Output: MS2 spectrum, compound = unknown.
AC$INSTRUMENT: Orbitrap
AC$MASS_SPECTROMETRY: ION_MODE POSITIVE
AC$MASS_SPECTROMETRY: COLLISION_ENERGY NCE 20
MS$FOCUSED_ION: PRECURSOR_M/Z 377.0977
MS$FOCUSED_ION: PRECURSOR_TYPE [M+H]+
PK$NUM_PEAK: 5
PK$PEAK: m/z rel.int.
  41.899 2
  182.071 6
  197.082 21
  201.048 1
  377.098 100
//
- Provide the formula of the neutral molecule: C19H13FN6S
- Best-matching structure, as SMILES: Cc1c(-c2nn3c(-c4cccc(F)c4)nnc3s2)cnn1-c1ccccc1
- State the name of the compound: 3-(3-fluorophenyl)-6-(5-methyl-1-phenyl-1H-pyrazol-4-yl)[1,2,4]triazolo[3,4-b][1,3,4]thiadiazole
